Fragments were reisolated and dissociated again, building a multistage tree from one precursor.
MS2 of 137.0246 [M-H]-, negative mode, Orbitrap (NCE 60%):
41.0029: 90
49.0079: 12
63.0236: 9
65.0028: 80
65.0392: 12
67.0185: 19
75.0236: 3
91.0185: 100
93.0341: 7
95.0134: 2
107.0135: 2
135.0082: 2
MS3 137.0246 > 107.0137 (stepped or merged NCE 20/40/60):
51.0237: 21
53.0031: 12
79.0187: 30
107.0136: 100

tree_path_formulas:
C7H5O3- -(CH2O)-> C6H3O2-
What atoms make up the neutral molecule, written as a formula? C7H6O3. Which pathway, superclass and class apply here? Shikimates and Phenylpropanoids; Phenolic acids (C6-C1); Simple phenolic acids. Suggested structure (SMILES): O=Cc1ccc(O)cc1O. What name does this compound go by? 2,4-DIHYDROXYBENZALDEHYDE.
